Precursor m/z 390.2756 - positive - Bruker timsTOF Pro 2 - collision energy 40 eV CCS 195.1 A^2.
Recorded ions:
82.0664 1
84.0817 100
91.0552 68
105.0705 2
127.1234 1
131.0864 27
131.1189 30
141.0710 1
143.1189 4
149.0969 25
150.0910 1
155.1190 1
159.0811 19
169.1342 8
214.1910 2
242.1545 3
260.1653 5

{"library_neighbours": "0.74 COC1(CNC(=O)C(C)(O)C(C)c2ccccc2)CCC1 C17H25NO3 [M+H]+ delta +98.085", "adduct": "[M+H]+", "formula": "C22H35N3O3", "fragments": "131.1189 C6H15N2O+; 91.0552 C7H7+; 84.0817 C5H10N+", "diagnostic_ions": "91.0552 = benzyl/tropylium; 84.0817 = tetrahydropyridinium (piperidine type)", "smiles": "c1cccc(CCC(C)(O)C(=O)N2CCC(N(C)CC(=O)NC(C)C)CC2)c1", "name": "2-{[1-(2-hydroxy-2-methyl-4-phenylbutanoyl)piperidin-4-yl](methyl)amino}-N-(propan-2-yl)acetamide"}
